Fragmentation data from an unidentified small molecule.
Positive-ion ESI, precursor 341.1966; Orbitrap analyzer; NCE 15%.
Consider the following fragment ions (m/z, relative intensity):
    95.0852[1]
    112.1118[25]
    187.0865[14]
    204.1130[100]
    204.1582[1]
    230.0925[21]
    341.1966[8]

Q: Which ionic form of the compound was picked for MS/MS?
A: [M+H]+
Q: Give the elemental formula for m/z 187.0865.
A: C11H11N2O+
Q: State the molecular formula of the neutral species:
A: C19H24N4O2
Q: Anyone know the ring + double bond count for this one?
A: 10
Q: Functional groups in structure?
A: urea, benzene ring
Q: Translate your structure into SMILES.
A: c12ccccc1c(=O)n(CC(C)NC(=O)NC1CC3CCC1C3)nc2
